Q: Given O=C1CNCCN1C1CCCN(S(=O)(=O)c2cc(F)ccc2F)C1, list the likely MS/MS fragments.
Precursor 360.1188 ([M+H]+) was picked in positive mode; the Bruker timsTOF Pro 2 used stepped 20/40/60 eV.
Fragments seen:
faint [0-5%]: 154.135 [C8H16N3+]; 141.027; 303.098 [C13H17F2N2O2S+]; 82.066 [C5H8N+]; 83.074 [C5H9N+]; 129.016. moderate [5-30%]: 176.982 [C6H3F2O2S+]; 113.021 [C6H3F2+]; 206.009 [C7H6F2NO2S+]. intense [30-100%]: 360.120 [C15H20F2N3O3S+]; 260.056 [C11H12F2NO2S+]; 332.125 [C14H20F2N3O2S+].
Ion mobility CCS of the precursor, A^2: 175.7
